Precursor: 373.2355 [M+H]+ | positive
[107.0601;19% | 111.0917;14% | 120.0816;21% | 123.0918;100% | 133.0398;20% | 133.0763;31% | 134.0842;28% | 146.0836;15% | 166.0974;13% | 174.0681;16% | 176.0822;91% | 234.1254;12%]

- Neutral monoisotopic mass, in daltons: 372.2274
- Possible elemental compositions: C19H28N6O2 (+2.3 ppm), C20H37O2PS (+8.2 ppm), C19H33FN2O2S (+9.5 ppm); 42 CHNOPSFCl formulas within 10 ppm
- What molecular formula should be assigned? C19H28N6O2
- What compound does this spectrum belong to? 1-{[6-(2-methylmorpholin-4-yl)pyridin-3-yl]methyl}-3-[(1,3,5-trimethyl-1H-pyrazol-4-yl)methyl]urea
- Report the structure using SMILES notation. Cc1nn(C)c(C)c1CNC(=O)NCc1ccc(N2CCOC(C)C2)nc1
- Which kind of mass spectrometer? Bruker timsTOF Pro 2
- Which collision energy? 60 eV
- CCS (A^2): 184.9
